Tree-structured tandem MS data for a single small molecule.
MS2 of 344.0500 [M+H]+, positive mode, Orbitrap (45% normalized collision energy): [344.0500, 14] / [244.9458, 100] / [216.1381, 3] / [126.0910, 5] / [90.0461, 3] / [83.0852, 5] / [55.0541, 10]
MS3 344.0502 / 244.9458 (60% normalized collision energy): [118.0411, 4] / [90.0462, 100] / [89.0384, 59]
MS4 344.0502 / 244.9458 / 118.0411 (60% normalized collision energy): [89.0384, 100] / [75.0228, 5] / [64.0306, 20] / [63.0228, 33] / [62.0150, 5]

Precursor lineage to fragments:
C14H19INO+, minus C6H13N gives C8H6IO+, minus I gives C8H6O+
Top-ranked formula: C14H18INO. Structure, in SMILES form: Cc1ccc(C(=O)N2CCC(C)CC2)cc1I.
